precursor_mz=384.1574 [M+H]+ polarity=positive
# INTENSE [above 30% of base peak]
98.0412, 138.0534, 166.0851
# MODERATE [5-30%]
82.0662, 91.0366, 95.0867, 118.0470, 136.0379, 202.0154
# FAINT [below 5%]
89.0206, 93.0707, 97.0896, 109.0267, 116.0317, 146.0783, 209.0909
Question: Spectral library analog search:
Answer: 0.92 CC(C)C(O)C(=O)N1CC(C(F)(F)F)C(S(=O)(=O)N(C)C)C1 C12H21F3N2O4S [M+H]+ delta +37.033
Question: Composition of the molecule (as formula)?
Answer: C15H24F3N3O3S
Question: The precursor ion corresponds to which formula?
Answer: C15H25F3N3O3S+
Question: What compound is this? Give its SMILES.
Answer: CN(C)S(=O)(=O)C1CN(C(=O)NCC2=CCCCC2)CC1C(F)(F)F
Question: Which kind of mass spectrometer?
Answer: Bruker timsTOF Pro 2
Question: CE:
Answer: 60 eV
Question: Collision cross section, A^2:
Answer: 182.2
